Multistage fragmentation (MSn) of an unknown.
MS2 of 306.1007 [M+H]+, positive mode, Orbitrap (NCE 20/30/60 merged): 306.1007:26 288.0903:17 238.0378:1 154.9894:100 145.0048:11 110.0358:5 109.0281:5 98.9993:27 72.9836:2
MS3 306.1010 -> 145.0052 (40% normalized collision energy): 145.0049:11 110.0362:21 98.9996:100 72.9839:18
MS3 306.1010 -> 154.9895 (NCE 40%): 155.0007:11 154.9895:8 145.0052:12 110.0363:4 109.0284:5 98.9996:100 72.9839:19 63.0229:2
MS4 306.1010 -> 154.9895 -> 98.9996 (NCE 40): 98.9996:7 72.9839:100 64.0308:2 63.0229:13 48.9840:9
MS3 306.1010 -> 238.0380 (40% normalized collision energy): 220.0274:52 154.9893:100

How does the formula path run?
C15H17ClN3O2+ -(C8H13N3)-> C7H4ClO2+ -(C2O2)-> C5H4Cl+
C15H17ClN3O2+ -(C5H8)-> C10H9ClN3O2+
Question: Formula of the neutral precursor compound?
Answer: C15H16ClN3O2
Question: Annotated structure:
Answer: O=C(Nc1cc(C2CCCC2)[nH]n1)c1cc(O)ccc1Cl
